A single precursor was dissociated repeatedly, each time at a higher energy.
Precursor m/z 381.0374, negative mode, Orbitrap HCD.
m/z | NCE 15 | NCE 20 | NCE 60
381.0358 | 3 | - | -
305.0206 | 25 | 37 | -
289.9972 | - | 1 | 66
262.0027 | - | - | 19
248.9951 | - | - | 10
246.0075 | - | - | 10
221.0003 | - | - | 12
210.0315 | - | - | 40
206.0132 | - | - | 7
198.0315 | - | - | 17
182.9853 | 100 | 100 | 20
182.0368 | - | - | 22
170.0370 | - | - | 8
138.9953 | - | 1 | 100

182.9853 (C8H4ClO3-) dominates at low energy and 138.9953 (C7H4ClO-) at high energy.
What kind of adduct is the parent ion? [M-H]-. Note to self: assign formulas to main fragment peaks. 289.9972 C14H7ClO5-; 262.0027 C13H7ClO4-; 246.0075 C13H7ClO3-; 182.9853 C8H4ClO3-; 138.9953 C7H4ClO-. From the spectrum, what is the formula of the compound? C17H15ClO8. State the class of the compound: Diphenylethers. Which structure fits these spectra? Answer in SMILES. COC(=O)c1cc(O)cc(OC)c1Oc1cc(C)c(Cl)c(O)c1C(=O)O. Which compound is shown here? Isodihydromaldoxin. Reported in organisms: Aspergillus flavipes.
